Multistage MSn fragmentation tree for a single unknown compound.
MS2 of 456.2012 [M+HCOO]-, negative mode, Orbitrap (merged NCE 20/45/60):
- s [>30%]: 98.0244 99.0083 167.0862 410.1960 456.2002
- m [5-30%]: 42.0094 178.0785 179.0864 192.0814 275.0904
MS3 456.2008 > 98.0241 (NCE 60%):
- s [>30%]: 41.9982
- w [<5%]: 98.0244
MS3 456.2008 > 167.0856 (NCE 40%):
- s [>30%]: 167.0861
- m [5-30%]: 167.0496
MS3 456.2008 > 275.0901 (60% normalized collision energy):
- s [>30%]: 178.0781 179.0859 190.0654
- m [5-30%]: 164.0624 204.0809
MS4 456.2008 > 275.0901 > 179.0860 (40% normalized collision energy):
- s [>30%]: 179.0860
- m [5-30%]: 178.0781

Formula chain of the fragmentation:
C25H30NO7- -(C21H26O5)-> C4H4NO2-
C25H30NO7- -(C12H19NO7)-> C13H11-
formula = C24H29NO5
smiles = CCOC(=O)C(C)CC(Cc1ccc(-c2ccccc2)cc1)NC(=O)CCC(=O)O
name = Sacubitril
